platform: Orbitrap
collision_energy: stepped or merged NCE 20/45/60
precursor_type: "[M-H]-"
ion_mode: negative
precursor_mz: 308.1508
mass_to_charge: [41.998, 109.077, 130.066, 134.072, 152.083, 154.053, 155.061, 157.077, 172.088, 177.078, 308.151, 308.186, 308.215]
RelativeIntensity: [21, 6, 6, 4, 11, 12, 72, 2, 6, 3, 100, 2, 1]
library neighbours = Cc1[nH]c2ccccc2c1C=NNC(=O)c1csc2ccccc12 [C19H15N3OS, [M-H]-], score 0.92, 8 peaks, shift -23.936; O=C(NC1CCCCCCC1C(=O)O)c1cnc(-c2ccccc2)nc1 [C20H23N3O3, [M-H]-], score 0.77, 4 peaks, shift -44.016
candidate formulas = C12H19F4N5 (+1.4 ppm), C16H23NO5 (+1.5 ppm), C13H24FNO6 (-2.2 ppm), C17H19N5O (-2.9 ppm), C10H24N5O4P (+4.8 ppm); 11 CHNOPSFCl formulas within 5 ppm
formula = C17H19N5O
groups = amide; benzene ring; indole; pyrazole
smiles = Cc1[nH]c2ccccc2c1C=NNC(=O)c1cc(C(C)C)[nH]n1
